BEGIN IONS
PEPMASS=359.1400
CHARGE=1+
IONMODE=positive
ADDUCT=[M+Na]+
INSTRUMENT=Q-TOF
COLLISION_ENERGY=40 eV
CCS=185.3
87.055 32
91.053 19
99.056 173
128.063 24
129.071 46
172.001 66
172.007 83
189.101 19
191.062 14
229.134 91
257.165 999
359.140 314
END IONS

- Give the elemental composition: C17H24N2O3S
- What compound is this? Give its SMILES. CS(=O)(=O)CCNC(=O)N1CC(c2ccccc2)C2(CCC2)C1
